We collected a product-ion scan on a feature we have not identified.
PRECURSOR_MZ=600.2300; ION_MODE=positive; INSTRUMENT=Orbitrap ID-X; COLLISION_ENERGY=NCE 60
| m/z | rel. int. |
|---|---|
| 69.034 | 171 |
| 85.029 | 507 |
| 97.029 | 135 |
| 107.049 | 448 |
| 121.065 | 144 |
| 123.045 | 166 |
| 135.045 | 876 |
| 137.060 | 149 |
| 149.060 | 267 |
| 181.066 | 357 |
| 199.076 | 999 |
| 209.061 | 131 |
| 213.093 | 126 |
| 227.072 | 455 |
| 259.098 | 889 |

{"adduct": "[M+NH4]+", "formula": "C27H34O14", "name": "Gnetifolin K", "smiles": "OC1C(Oc2ccc(C=Cc3cc(O)cc(OC4OC(CO)C(O)C(O)C4O)c3)cc2OC)OC(CO)C(O)C1O"}
